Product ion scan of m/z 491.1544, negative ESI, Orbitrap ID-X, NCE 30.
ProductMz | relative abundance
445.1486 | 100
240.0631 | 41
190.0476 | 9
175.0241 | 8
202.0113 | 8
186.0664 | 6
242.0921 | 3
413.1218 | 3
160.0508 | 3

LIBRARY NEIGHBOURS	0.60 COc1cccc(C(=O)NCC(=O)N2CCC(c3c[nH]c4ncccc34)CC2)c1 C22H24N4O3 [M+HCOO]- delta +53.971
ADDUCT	[M+HCOO]-
FORMULA	C22H21F3N4O3
FRAGMENTS	445.1486 C22H20F3N4O3-, 186.0664 C10H8N3O-
RDBE	13
GROUPS	amide; methoxy; benzene ring; piperidine; furan; trifluoromethyl
SMILES	c1(C(F)(F)F)ccc(OC)c(NC(=O)C2CCCN(c3ccc(-c4ccco4)nn3)C2)c1
